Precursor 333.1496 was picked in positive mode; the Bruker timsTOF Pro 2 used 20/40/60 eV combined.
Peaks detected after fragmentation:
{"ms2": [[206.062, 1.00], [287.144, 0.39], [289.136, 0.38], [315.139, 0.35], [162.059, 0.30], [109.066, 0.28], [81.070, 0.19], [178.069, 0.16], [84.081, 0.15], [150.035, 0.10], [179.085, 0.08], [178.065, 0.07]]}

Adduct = [M+H]+
Neutral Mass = 332.1406
Precursor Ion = C14H25N2O5S+
Fragments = 315.139 C14H23N2O4S+; 287.144 C13H23N2O3S+; 162.059 C6H12NO2S+; 109.066 C7H9O+; 81.070 C6H9+
Neutral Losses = H2O (water) to 315.139, CH2O2 (formic acid (or H2O + CO)) to 287.144
Diagnostic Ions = 84.081 = tetrahydropyridinium (piperidine type)
Formula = C14H24N2O5S
Rdbe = 4
Groups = carboxylic acid; amide; sulfonamide; piperidine
Smiles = CS(=O)(=O)N1CCC(NC(=O)C2(C(=O)O)CCCCC2)CC1
